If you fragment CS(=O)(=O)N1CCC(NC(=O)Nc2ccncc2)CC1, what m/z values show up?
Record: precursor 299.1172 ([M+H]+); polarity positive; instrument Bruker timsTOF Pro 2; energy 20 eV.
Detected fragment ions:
299.118(100) [C12H19N4O3S+]
121.040(79) [C6H5N2O+]
95.061(70) [C5H7N2+]
179.085(19) [C6H15N2O2S+]
162.059(4) [C6H12NO2S+]
CCS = 168.3
